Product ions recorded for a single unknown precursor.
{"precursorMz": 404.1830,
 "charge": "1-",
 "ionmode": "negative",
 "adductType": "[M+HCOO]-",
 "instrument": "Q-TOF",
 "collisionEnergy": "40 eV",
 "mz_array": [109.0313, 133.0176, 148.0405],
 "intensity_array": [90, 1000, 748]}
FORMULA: C19H25N3O4
SMILES: C(=O)(CCCOc1ccc(C#N)cc1OC)NCC(=O)N1CCCCC1
